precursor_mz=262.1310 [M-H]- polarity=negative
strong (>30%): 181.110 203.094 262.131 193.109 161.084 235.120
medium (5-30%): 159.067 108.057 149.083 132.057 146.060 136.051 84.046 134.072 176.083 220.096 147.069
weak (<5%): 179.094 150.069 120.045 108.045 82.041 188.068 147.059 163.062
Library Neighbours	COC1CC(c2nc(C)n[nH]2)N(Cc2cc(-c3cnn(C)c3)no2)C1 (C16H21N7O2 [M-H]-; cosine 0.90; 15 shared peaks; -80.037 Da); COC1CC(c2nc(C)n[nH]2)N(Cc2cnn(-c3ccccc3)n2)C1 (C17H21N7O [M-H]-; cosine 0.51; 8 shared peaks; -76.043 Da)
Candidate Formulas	C12H17N5O2 (+0.2 ppm), C12H25NOS2 (+2.0 ppm), C11H22ClN3O2 (-6.8 ppm), C10H16F3N5 (+9.5 ppm); 9 CHNOPSFCl formulas within 10 ppm
Formula	C12H17N5O2
Smiles	COC1CC(c2nc(C)n[nH]2)N(Cc2ccno2)C1
Name	5-[(2S,4R)-4-methoxy-1-[(1,2-oxazol-5-yl)methyl]pyrrolidin-2-yl]-3-methyl-1H-1,2,4-triazole
Instrument	Bruker timsTOF Pro 2
Collision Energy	20 eV
Ccs	162.0
